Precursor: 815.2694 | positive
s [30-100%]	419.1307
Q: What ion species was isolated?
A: [2M+Na]+
Q: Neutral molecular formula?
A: C21H18F2N4O2
Q: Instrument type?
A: Bruker timsTOF Pro 2
Q: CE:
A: 40 eV
Q: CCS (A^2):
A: 281.0
